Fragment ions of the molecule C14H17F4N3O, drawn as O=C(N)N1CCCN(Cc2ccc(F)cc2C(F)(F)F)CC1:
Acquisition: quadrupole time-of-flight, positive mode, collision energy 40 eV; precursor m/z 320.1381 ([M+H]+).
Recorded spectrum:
  277.1321;215 "C13H17F4N2+"
  249.1008;71 "C11H13F4N2+"
  234.0904;64 "C11H12F4N+"
  220.0744;58 "C10H10F4N+"
  206.0593;38 "C9H8F4N+"
  177.0330;999
  127.0362;22
  126.0796;33 "C6H10N2O+"
  99.0925;78 "C5H11N2+"
